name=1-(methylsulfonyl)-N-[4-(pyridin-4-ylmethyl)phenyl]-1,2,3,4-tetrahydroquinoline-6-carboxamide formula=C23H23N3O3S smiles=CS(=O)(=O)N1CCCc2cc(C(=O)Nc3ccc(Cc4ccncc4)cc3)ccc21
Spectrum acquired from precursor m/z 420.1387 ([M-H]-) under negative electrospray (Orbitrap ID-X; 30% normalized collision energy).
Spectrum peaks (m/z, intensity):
[341.1516,999]; [210.0580,208]; [340.1442,141]; [420.1372,82]
